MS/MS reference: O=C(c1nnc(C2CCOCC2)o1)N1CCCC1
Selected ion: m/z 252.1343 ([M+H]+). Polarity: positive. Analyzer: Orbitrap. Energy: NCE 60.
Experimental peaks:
55.0176 | 4 "C3H3O+"
55.0540 | 100 "C4H7+"
56.0129 | 18 "C2H2NO+"
70.0648 | 4 "C4H8N+"
98.0597 | 39 "C5H8NO+"
